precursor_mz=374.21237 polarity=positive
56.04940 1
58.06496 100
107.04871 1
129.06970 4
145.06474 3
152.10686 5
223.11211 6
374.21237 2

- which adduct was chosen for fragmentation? [M+H]+
- What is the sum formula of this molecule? C25H27NO2
- From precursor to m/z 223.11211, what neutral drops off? C9H13NO
- NP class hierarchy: Shikimates and Phenylpropanoids > Flavonoids
- Putative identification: Endoxifen
- Annotation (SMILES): CCC(=C(c1ccc(O)cc1)c1ccc(OCCNC)cc1)c1ccccc1
- Producer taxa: Homo sapiens
- Instrument: Orbitrap ID-X
- Energy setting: NCE 30%
